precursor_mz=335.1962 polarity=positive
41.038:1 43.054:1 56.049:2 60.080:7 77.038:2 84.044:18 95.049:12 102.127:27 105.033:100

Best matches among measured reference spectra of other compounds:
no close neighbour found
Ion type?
[M+H]+
Calculate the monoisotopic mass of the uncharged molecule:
334.1893
Formula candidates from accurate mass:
C18H26N2O4 (-1.0 ppm), C11H23FN8O3 (+3.6 ppm), C18H29ClF2O (+4.3 ppm); 14 CHNOPSFCl formulas within 5 ppm
Formula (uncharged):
C18H26N2O4
Can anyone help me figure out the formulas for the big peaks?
105.033 C7H5O+, 102.127 C6H16N+, 95.049 C6H7O+, 84.044 C4H6NO+, 60.080 C3H10N+
Characteristic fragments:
105.033 = benzoyl
Is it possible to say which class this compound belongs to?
Organic acids and derivatives > Carboxylic acids and derivatives > Amino acids, peptides, and analogues
Structure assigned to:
proglumide
SMILES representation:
CCCN(CCC)C(=O)C(CCC(=O)O)NC(=O)c1ccccc1
Which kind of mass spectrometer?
Orbitrap ID-X
Which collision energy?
NCE 60
